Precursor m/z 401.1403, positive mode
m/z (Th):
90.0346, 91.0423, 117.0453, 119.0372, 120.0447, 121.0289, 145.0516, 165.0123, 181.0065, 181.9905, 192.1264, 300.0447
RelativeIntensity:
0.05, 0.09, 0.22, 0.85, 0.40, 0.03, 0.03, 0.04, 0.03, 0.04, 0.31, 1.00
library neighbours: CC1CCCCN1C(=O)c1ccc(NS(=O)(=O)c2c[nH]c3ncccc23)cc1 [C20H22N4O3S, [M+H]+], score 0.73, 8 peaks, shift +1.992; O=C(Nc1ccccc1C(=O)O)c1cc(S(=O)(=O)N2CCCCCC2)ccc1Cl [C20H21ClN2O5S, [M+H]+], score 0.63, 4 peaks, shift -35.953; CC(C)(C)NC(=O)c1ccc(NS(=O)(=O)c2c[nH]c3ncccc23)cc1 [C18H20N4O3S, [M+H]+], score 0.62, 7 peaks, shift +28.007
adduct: [M+H]+
neutral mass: 400.1318
candidate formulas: C16H29ClO7S (+1.9 ppm), C16H22F5N2O2P (-2.2 ppm), C18H20N6O3S (+3.2 ppm), C22H22ClFN2O2 (-5.9 ppm), C16H27Cl2F5O (-7.2 ppm); 163 CHNOPSFCl formulas within 10 ppm
formula: C18H20N6O3S
precursor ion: C18H21N6O3S+
fragments: 120.0447 C7H6NO+, 91.0423 C6H5N+, 90.0346 C6H4N+
smiles: CCN(CC)C(=O)c1ccc(NS(=O)(=O)c2cccc(-n3cnnn3)c2)cc1
instrument: Bruker timsTOF Pro 2
collision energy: 40 eV
ccs: 187.9
